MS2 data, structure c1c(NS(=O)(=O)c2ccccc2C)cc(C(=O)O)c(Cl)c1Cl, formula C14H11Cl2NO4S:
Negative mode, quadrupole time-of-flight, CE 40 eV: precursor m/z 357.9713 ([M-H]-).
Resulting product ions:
+++ (>30%) at m/z 137.0063 [C7H5OS-], 158.9646 [C6H3Cl2N-], 159.9721 [C6H4Cl2N-], 242.0287 [C13H8NO2S-], 278.0057 [C13H9ClNO2S-].
++ (5-30%) at m/z 87.0110, 155.0162 [C7H7O2S-], 178.0660, 313.9830 [C13H10Cl2NO2S-].
+ (<5%) at m/z 107.0497, 109.0121 [C6H5S-], 154.0090, 250.0191.
CCS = 173.1
